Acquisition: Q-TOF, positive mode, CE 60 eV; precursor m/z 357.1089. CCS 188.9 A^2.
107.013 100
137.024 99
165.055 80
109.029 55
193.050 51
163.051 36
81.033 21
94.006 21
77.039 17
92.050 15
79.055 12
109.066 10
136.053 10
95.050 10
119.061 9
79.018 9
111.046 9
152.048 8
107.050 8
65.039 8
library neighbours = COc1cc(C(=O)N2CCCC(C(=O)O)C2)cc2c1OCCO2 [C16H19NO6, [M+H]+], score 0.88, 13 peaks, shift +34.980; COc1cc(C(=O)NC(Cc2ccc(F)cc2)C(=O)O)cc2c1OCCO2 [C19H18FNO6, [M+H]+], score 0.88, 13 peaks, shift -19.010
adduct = [M+H]+
formula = C18H16N2O6
diagnostic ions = 77.039 = phenyl
groups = amide; methoxy; benzene ring
name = 8-methoxy-N-(3-methyl-2-oxo-2,3-dihydro-1,3-benzoxazol-6-yl)-2,3-dihydro-1,4-benzodioxine-6-carboxamide
smiles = COc1cc(C(=O)Nc2ccc3c(c2)oc(=O)n3C)cc2c1OCCO2
